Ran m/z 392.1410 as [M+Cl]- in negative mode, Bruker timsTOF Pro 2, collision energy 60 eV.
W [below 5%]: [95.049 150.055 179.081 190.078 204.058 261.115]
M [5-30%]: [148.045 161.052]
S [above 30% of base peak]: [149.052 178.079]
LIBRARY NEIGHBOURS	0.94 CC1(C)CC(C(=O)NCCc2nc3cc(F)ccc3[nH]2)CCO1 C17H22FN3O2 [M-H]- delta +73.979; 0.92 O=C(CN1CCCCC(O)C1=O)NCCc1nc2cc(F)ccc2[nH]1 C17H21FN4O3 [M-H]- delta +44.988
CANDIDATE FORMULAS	C19H23F4NO (+0.1 ppm), C17H20FN7O (+0.7 ppm), C18H28ClNO4 (+2.6 ppm), C16H24FN3O5 (+4.5 ppm), C12H27N3O9 (-8.8 ppm); 54 CHNOPSFCl formulas within 10 ppm
FORMULA	C17H20FN7O
FRAGMENTS	204.058 C10H7FN3O-; 178.079 C9H9FN3-; 161.052 C9H6FN2-; 149.052 C8H6FN2-; 148.045 C8H5FN2-
SMILES	Cc1nnc2n1CC(C(=O)NCCc1nc3cc(F)ccc3[nH]1)N(C)C2
